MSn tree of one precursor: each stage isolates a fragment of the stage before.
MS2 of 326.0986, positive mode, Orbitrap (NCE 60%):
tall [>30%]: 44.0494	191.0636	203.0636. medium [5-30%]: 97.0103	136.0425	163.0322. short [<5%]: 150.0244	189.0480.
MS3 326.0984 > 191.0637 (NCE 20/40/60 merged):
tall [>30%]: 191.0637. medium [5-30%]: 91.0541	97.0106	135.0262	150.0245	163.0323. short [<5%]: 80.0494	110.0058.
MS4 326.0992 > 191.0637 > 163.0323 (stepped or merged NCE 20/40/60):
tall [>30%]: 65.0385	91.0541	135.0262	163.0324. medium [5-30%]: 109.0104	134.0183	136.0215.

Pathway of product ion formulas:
C14H20N3O2S2+ -(C4H9NO2S)-> C10H11N2S+ -(C2H4)-> C8H7N2S+
Question: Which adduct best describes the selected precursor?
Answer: [M+H]+
Question: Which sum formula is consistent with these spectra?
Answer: C14H19N3O2S2
Question: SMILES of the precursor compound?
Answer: CCS(=O)(=O)NCCn1nc(-c2ccsc2)cc1C1CC1
